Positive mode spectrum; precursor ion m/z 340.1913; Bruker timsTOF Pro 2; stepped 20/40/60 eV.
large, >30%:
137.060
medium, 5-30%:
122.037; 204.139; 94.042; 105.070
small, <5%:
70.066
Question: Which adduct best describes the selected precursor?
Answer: [M+H]+
Question: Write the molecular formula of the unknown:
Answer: C21H25NO3
Question: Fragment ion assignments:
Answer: 204.139 C13H18NO+; 137.060 C8H9O2+; 122.037 C7H6O2+; 105.070 C8H9+; 94.042 C6H6O+
Question: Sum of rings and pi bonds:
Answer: 10
Question: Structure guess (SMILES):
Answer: c1cccc(C(C)CC(=O)N(Cc2ccc(O)c(OC)c2)C2CC2)c1
